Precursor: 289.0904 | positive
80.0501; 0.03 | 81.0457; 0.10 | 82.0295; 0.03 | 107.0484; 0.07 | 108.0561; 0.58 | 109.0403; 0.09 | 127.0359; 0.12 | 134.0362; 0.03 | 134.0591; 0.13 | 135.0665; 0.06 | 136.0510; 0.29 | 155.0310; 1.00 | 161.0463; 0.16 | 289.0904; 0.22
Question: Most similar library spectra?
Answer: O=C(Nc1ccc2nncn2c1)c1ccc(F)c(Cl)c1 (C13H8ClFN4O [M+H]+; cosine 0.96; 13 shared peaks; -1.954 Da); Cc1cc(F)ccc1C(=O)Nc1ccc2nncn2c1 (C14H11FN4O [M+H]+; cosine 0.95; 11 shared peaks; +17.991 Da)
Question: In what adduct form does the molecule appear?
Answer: [M+H]+
Question: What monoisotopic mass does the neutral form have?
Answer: 288.0823
Question: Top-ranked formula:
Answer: C14H10F2N4O
Question: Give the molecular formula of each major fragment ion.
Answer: 161.0463 C7H5N4O+, 155.0310 C8H5F2O+, 135.0665 C6H7N4+, 134.0591 C8H8NO+, 127.0359 C7H5F2+
Question: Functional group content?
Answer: amide, benzene ring, pyridine, aryl fluoride
Question: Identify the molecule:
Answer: 2,4-difluoro-5-methyl-N-{[1,2,4]triazolo[4,3-a]pyridin-6-yl}benzamide
Question: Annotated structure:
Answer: c1cc(NC(=O)c2cc(C)c(F)cc2F)cn2cnnc12
Question: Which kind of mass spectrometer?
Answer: Bruker timsTOF Pro 2
Question: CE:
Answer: 40 eV
Question: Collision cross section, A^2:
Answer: 166.3
